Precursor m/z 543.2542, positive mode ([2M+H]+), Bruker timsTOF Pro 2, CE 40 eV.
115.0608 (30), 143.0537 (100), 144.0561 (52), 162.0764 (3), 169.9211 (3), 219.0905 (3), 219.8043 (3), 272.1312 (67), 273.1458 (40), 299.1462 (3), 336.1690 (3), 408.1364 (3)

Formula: C13H21NO3S
Fragments: 272.1312 C13H22NO3S+; 115.0608 C5H9NO2+
Smiles: O=C(O)C1CCCCN1C(=O)CC1CCSCC1
Name: (2R)-1-[2-(thian-4-yl)acetyl]piperidine-2-carboxylic acid
